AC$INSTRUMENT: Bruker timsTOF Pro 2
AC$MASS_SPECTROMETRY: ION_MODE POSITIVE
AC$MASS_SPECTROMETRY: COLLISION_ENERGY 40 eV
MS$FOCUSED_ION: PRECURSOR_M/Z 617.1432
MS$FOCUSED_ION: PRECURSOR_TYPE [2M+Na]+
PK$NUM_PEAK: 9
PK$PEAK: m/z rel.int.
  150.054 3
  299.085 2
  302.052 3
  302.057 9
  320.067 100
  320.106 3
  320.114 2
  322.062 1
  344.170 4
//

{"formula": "C14H16ClNO4", "smiles": "Cc1ccc(C(=O)N2CCC(O)(C(=O)O)CC2)cc1Cl"}
